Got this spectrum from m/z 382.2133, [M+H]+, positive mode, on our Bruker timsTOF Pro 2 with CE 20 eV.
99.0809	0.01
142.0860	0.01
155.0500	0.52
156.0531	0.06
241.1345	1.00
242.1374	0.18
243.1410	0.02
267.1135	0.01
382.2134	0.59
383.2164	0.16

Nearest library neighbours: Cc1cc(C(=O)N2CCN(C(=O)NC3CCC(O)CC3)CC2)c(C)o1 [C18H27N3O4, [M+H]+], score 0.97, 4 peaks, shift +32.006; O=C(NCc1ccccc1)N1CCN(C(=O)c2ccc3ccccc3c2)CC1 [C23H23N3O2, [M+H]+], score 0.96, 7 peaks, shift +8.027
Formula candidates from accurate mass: C19H28FN3O4 (-0.9 ppm), C22H27N3O3 (+2.1 ppm), C20H24FN7 (-4.5 ppm), C16H32ClN3O5 (+7.8 ppm); 51 CHNOPSFCl formulas within 10 ppm
Formula: C22H27N3O3
Title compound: 4-(naphthalene-1-carbonyl)-N-[1-(oxolan-2-yl)ethyl]piperazine-1-carboxamide
Proposed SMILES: CC(NC(=O)N1CCN(C(=O)c2cccc3ccccc23)CC1)C1CCCO1
